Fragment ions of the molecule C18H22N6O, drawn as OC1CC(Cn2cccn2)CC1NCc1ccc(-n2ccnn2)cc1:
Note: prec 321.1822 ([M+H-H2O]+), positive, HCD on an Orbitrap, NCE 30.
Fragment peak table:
STRONG [>30%]: 130.0648 [C9H8N+]
MEDIUM [5-30%]: 69.0444 [C3H5N2+] / 79.0539 [C6H7+]
